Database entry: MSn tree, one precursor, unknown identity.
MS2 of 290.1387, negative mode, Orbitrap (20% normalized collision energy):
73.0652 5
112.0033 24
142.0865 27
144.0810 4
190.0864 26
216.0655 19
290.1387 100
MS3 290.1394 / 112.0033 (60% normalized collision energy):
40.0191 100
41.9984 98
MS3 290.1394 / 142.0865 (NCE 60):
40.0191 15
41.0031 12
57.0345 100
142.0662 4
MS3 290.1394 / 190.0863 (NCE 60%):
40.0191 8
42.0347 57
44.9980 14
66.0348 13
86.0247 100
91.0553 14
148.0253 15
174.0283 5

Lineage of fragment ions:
C16H20NO4-, minus C12H18O gives C4H2NO3-
C16H20NO4-, minus C9H8O2 gives C7H12NO2-
C16H20NO4-, minus C5H8O2 gives C11H12NO2-
Adduct	[M-H]-
Formula	C16H21NO4
Smiles	CC(C)(C)OC(=O)N1CC(c2ccccc2)CC1C(=O)O
